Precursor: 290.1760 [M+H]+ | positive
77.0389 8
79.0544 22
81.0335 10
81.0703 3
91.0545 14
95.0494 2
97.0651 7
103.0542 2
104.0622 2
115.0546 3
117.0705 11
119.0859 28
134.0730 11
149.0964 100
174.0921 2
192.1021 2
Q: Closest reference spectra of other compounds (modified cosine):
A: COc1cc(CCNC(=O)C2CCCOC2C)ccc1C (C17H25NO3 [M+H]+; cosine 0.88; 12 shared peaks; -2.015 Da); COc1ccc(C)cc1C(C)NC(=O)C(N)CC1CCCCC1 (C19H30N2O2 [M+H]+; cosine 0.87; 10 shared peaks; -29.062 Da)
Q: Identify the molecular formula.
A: C17H23NO3
Q: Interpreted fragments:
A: 149.0964 C10H13O+, 134.0730 C9H10O+, 119.0859 C9H11+, 117.0705 C9H9+, 91.0545 C7H7+, 81.0335 C5H5O+, 79.0544 C6H7+, 77.0389 C6H5+
Q: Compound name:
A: N-[2-(3-methoxy-4-methylphenyl)ethyl]-7-oxabicyclo[2.2.1]heptane-2-carboxamide
Q: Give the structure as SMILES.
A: COc1cc(CCNC(=O)C2CC3CCC2O3)ccc1C
Q: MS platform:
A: Bruker timsTOF Pro 2
Q: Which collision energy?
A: 40 eV
Q: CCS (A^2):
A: 169.9
